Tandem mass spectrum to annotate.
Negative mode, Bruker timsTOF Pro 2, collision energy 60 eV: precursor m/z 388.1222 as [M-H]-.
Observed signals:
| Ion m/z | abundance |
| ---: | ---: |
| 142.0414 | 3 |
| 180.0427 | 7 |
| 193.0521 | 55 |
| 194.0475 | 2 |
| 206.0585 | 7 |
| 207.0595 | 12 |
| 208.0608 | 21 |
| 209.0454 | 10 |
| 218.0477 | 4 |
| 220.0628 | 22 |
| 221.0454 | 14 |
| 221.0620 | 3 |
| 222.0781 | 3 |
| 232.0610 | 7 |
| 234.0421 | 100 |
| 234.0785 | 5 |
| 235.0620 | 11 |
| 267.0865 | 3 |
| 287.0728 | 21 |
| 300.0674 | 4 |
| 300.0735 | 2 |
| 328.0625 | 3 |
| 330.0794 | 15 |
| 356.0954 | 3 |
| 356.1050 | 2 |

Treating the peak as [M-H]- leaves a neutral of 388.1222 + 1.0073 = 389.1295 Da.
Mass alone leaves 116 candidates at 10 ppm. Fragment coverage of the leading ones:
C18H25F2NO2S2 0.0 ppm, 89%
C20H23NO5S -0.6 ppm, 92%
C14H21F5N3O2P +0.8 ppm, 92%
C21H16FN5O2 +1.7 ppm, 99%
C21H24FNOS2 +2.9 ppm, 93%
Most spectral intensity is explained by C21H16FN5O2; it sits at +1.7 ppm with RDBE 16.
What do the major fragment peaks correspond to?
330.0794 C18H9FN5O-, loss of C3H6O
287.0728 C17H8FN4-, loss of C4H7NO2
234.0421 C12H4N5O-, loss of C9H11FO
220.0628 C12H6N5-, loss of C9H9FO2
193.0521 C11H5N4-, loss of C10H10FNO2
Structural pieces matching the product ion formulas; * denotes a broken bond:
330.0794 *n1c(NC(=O)c2ccc(F)cc2)c(C#N)c2nc3ccccc3nc21
234.0421 *C(=O)Nc1c(C#N)c2nc3ccccc3nc2n1*
220.0628 *Cn1c(N*)c(C#N)c2nc3ccccc3nc21
193.0521 *c1c(C#N)c2nc3ccccc3nc2n1*
The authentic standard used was N-[3-cyano-1-(2-methoxyethyl)-1H-pyrrolo[2,3-b]quinoxalin-2-yl]-4-fluorobenzamide, C21H16FN5O2, SMILES COCCn1c(NC(=O)c2ccc(F)cc2)c(C#N)c2nc3ccccc3nc21.
